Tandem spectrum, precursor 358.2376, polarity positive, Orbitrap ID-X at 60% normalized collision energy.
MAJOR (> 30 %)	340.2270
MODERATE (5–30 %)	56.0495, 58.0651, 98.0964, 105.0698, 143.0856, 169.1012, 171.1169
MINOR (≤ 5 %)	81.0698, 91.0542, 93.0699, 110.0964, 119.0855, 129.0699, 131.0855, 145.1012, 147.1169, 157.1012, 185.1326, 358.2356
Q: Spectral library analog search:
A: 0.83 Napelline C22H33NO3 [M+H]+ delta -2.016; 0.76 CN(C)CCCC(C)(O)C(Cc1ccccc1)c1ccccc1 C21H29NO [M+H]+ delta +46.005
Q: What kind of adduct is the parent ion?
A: [M+H]+
Q: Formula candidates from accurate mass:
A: C22H31NO3 (-0.2 ppm), C14H33ClFN5O2 (-1.0 ppm), C15H31N7OS (-2.1 ppm), C17H34F3NOS (-2.8 ppm), C19H32FNO4 (-3.4 ppm); 12 CHNOPSFCl formulas within 5 ppm
Q: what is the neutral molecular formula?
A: C22H31NO3
Q: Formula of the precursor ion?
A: C22H32NO3+
Q: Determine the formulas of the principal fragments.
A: 340.2270 C22H30NO2+, 58.0651 C3H8N+, 56.0495 C3H6N+
Q: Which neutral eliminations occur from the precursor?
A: H2O (water) to 340.2270
Q: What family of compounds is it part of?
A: Prenol lipids
Q: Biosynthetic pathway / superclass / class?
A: Terpenoids > Diterpenoids
Q: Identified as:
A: Songorine
Q: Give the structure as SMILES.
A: C=C1C2CC3(C1O)C1CC4C5(C)CCC(O)C4(C1N(CC)C5)C3CC2=O
Q: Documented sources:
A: Aconitum karakolicum, Aconitum napellus, Aconitum soongaricum, among others
